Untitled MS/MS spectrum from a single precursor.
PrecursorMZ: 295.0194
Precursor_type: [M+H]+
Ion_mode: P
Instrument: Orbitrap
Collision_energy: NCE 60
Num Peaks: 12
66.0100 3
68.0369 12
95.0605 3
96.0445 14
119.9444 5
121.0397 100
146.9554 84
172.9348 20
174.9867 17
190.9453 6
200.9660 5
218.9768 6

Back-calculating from [M+H]+, 295.0194 - 1.0073 yields a neutral mass of 294.0121 Da.
Elemental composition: C11H11BrN4O, +1.7 ppm, RDBE 8.
Diagnostic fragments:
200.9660 C6H6BrN2O+, loss of C5H6N2
174.9867 C5H8BrN2+, loss of C6H4N2O
172.9348 C4H2BrN2O+, loss of C7H10N2
146.9554 C3H4BrN2+, loss of C8H8N2O
121.0397 C6H5N2O+, loss of C5H7BrN2
95.0605 C5H7N2+, loss of C6H5BrN2O
Fragment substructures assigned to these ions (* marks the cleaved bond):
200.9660 *C(=O)c1nn(CC)cc1Br
174.9867 *c1nn(CC)cc1Br
172.9348 *C(=O)c1nn(*)cc1Br
146.9554 *c1nn(*)cc1Br
Confirmed: CCn1cc(Br)c(C(=O)Nc2cccnc2)n1 (C11H11BrN4O).
